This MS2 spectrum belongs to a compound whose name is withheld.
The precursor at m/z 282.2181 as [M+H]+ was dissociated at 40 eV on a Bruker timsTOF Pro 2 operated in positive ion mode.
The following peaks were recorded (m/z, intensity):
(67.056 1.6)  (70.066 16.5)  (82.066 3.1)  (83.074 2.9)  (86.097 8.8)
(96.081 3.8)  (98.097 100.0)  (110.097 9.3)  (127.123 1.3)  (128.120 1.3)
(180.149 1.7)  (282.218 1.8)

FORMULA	C15H27N3O2
NAME	N-{5-azaspiro[3.4]octan-8-yl}-2-[(1-methylpiperidin-4-yl)oxy]acetamide
SMILES	C(=O)(COC1CCN(C)CC1)NC1CCNC12CCC2
